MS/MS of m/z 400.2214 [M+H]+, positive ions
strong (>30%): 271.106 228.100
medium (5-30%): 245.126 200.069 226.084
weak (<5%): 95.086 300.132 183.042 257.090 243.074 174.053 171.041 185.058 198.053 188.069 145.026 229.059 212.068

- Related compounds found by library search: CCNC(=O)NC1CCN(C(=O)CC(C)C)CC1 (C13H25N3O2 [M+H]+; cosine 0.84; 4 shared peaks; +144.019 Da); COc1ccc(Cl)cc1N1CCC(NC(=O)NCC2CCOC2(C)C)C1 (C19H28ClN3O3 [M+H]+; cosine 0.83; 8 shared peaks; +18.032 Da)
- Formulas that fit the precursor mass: C20H28F3N3O2 (+1.9 ppm), C17H35ClFN3O2S (+4.7 ppm), C15H31F2N5O3S (+6.4 ppm), C17H37NO5S2 (+7.0 ppm), C16H33NO10 (+9.2 ppm); 64 CHNOPSFCl formulas within 10 ppm
- Molecular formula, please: C20H28F3N3O2
- Write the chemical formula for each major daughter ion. 271.106 C13H14F3N2O+; 245.126 C12H16F3N2+; 228.100 C12H13F3N+
- 2D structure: CCN1CCC(NC(=O)NCC2CCOC2(C)C)C1c1cc(F)c(F)c(F)c1
- Instrument: Bruker timsTOF Pro 2
- CE: 40 eV
- Collision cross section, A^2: 201.2
